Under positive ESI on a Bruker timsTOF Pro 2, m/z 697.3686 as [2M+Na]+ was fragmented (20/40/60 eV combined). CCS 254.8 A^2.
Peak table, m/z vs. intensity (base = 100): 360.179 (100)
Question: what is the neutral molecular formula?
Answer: C19H23N5O
Question: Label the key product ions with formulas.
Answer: 360.179 C19H23N5NaO+
